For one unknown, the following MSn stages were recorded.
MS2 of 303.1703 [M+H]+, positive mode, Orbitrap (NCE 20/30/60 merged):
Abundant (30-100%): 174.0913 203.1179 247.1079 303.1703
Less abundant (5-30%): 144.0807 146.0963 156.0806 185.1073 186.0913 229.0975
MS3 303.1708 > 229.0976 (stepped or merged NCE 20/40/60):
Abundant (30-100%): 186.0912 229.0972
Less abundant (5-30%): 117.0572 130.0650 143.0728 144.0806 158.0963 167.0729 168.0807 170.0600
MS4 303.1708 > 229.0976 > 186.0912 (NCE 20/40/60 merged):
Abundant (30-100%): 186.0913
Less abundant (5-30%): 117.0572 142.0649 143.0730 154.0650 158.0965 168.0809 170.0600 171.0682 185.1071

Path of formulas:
C17H23N2O3+ -(C4H10O)-> C13H13N2O2+ -(CHNO)-> C12H12NO+
What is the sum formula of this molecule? C17H22N2O3
SMILES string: C1CC2(CCN1C(=O)OC(C)(C)C)Cc1ncccc1C2=O
